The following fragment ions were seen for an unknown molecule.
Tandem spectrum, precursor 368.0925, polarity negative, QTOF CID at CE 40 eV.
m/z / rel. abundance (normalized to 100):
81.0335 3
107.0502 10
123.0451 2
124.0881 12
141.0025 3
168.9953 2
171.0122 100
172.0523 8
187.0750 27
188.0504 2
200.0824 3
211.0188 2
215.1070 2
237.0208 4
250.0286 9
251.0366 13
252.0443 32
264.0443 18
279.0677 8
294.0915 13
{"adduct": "[M-H]-", "neutral_mass": "369.0995", "precursor_ion": "C15H18N3O6S-", "formula": "C15H19N3O6S", "rdbe": "8", "name": "2,3-dimethoxy-5-{[1-(propan-2-yl)-1H-pyrazol-3-yl]sulfamoyl}benzoic acid", "smiles": "COc1cc(S(=O)(=O)Nc2ccn(C(C)C)n2)cc(C(=O)O)c1OC"}
